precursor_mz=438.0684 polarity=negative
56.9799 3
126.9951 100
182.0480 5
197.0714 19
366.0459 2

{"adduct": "[M-H]-", "neutral_mass": "439.0757", "candidate_formulas": "C22H18ClN3O3S (-0.1 ppm), C23H13F4N3S (-2.2 ppm), C13H18ClN5O10 (+3.3 ppm), C13H26ClNO9S2 (+4.4 ppm), C17H20F3NO5S2 (+5.0 ppm); 150 CHNOPSFCl formulas within 5 ppm", "formula": "C22H18ClN3O3S", "smiles": "CC(Oc1cccc(Cl)c1)C(=O)Nc1ccc2c(c1)Sc1ncccc1C(=O)N2C", "instrument": "Orbitrap ID-X", "collision_energy": "NCE 60"}
